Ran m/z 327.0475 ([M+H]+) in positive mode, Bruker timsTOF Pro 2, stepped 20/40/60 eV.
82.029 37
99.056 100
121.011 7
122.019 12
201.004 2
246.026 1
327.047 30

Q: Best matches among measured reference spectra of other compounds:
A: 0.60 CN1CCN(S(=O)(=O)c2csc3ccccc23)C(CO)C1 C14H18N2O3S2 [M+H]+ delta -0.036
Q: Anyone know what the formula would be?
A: C13H14N2O4S2
Q: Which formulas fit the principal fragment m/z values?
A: 122.019 C7H6S+; 121.011 C7H5S+; 99.056 C4H7N2O+; 82.029 C4H4NO+
Q: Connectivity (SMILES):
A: Cc1cc(NC(=O)CSc2ccc(S(C)(=O)=O)cc2)on1
